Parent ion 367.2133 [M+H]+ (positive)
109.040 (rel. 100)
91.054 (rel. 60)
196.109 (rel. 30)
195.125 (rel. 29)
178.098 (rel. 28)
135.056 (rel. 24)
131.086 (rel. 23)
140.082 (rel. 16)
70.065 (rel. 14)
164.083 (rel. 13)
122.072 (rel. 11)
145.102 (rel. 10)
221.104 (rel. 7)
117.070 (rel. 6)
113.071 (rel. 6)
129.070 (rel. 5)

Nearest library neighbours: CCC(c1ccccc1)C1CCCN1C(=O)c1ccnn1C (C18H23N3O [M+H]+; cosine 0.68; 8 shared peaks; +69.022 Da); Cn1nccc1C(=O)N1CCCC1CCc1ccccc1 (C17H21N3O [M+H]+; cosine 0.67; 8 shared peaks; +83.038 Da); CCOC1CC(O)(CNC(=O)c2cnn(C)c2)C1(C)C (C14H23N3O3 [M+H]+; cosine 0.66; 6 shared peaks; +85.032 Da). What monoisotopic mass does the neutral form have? 366.2056. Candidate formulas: C21H26N4O2 (+1.2 ppm), C17H32ClFN2O3 (-6.9 ppm), C18H30N4O2S (-8.0 ppm), C18H36ClO3P (-8.3 ppm); 42 CHNOPSFCl formulas within 10 ppm. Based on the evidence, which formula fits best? C21H26N4O2. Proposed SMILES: c1cccc(CC2CC2CC(=O)N2CC(N(C)C(=O)c3cc(C)n[nH]3)C2)c1. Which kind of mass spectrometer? Bruker timsTOF Pro 2. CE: 40 eV. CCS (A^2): 186.4.
